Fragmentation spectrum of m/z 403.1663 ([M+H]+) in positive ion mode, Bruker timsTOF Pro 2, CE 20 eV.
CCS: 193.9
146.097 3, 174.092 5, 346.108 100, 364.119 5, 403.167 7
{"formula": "C24H22N2O4", "name": "N-cyclopropyl-N-{[4-(cyclopropylcarbamoyl)phenyl]methyl}-1-oxo-1H-isochromene-3-carboxamide", "smiles": "O=C(NC1CC1)c1ccc(CN(C(=O)c2cc3ccccc3c(=O)o2)C2CC2)cc1"}
